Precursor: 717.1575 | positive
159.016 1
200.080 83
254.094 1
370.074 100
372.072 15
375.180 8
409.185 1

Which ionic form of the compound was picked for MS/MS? [2M+Na]+. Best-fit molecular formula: C17H15ClFN3O2. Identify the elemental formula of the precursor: C34H30Cl2F2N6NaO4+. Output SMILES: N#CCCCOc1cccnc1NC(=O)Cc1c(F)cccc1Cl. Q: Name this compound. 2-(2-chloro-6-fluorophenyl)-N-[3-(3-cyanopropoxy)pyridin-2-yl]acetamide. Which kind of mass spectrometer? Bruker timsTOF Pro 2. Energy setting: 60 eV. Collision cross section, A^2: 259.0.
